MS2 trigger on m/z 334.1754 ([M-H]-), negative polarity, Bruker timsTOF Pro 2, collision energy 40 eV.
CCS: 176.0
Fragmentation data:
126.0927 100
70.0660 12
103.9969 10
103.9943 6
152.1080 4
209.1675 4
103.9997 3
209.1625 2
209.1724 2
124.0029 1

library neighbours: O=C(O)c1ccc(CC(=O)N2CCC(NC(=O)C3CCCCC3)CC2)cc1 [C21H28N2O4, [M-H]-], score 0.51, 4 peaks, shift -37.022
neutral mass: 335.1821
candidate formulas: C15H24F3N3O2 (+1.8 ppm), C13H29N5OS2 (+3.9 ppm), C18H23F2N3O (+5.2 ppm), C21H22FN3 (+8.7 ppm); 28 CHNOPSFCl formulas within 10 ppm
formula: C15H24F3N3O2
fragments: 152.1080 C9H14NO-, 126.0927 C7H12NO-, 103.9943 C3F2NO-, 70.0660 C4H8N-
rdbe: 4
smiles: O=C(CC1CCCC1)N1CCCN(C(=O)NCC(F)(F)F)CC1
